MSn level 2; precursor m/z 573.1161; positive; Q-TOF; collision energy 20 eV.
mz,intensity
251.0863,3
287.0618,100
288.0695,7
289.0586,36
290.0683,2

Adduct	[2M+H]+
Neutral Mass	286.0543
Formula	C12H15ClN2O2S
